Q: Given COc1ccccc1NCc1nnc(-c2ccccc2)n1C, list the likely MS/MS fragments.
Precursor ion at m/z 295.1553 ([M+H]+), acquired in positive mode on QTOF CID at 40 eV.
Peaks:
77.040	4	C6H5+
104.051	2	C7H6N+
118.066	23	C8H8N+
119.063	7
120.045	10	C7H6NO+
121.053	17
133.077	3
136.077	17	C8H10NO+
160.088	100	C9H10N3+
172.088	21	C10H10N3+
